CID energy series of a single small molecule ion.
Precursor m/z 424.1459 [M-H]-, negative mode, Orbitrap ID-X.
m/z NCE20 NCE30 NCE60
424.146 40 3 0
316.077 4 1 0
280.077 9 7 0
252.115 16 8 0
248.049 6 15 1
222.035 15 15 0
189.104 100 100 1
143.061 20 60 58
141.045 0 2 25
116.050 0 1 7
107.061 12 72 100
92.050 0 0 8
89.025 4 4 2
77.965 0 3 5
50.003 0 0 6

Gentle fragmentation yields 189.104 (C11H13N2O-) as the main ion, while stronger fragmentation makes 107.061 (C6H7N2-) the main ion.
- What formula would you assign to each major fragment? 248.049 C11H10N3O2S-, 189.104 C11H13N2O-, 107.061 C6H7N2-
- So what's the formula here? C21H23N5O3S
- Candidate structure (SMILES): c1cc(C)cnc1NC(=O)C1CCCN(S(=O)(=O)c2cnn(-c3ccccc3)c2)C1
